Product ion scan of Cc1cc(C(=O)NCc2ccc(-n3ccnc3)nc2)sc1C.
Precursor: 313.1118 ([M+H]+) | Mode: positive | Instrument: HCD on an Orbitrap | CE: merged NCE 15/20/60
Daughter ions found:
67.0539 5
104.0492 3
131.0601 15
132.0680 2
138.0370 24
139.0210 52
158.0711 19
159.0790 17
201.0773 3
313.1116 100
